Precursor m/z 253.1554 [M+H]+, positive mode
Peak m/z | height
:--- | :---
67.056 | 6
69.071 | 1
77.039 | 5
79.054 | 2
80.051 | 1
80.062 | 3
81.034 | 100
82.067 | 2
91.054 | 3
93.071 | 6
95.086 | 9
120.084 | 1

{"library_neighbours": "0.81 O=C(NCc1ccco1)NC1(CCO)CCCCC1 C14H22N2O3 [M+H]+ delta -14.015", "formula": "C13H20N2O3", "groups": "urea, furan", "smiles": "CC1CC(CNC(=O)NCc2ccco2)CCO1", "instrument": "Bruker timsTOF Pro 2", "collision_energy": "60 eV"}
